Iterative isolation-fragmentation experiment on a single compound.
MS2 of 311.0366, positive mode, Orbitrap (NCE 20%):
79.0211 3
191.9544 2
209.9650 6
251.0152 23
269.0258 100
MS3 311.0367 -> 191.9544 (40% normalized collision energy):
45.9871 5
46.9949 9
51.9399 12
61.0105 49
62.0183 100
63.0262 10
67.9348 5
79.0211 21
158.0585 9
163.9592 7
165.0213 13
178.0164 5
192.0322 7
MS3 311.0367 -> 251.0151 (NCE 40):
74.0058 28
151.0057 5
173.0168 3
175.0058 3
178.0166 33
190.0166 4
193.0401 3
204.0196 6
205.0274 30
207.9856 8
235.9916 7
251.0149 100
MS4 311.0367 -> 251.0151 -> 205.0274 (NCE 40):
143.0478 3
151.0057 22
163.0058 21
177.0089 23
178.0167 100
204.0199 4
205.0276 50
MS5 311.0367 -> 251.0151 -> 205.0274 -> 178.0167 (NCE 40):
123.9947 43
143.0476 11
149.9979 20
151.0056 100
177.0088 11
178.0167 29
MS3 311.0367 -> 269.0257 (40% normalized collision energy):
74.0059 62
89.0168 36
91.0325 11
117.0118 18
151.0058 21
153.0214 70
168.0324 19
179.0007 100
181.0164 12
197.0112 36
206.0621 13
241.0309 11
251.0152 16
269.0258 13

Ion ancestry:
C12H12ClN4O2S+ -(C2H4O2)-> C10H8ClN4S+ -(CH2S)-> C9H6ClN4+ -(CHN)-> C8H5ClN3+
C12H12ClN4O2S+ -(C2H2O)-> C10H10ClN4OS+
Which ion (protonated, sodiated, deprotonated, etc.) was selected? [M+H]+
Chemical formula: C12H11ClN4O2S
Structural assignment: CSc1nc(=O)c(-c2cc(Cl)ccc2NC(C)=O)n[nH]1
